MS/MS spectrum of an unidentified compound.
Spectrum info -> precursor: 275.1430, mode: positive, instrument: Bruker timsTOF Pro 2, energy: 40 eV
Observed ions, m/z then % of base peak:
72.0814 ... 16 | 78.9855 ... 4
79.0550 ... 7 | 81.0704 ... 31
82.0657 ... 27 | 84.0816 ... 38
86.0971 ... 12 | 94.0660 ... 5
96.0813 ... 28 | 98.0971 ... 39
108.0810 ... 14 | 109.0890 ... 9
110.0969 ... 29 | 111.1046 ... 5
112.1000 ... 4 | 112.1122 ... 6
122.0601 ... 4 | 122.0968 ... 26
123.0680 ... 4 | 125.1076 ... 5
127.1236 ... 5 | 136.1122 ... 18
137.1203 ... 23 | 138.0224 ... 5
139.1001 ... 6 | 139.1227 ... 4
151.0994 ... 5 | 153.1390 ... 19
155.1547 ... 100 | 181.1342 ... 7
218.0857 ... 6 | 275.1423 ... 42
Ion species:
[M+H]+
Determine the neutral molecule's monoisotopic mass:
274.1351
Write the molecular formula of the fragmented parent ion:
C12H23N2O3S+
Exercise: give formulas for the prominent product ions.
155.1547 C9H19N2+; 98.0971 C6H12N+; 84.0816 C5H10N+
Loss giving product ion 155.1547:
C3H4O3S
Give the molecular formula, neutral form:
C12H22N2O3S
Ring/double-bond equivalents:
3
Connectivity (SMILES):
CCN1CCC2CCC(C1)N2C(=O)CS(C)(=O)=O
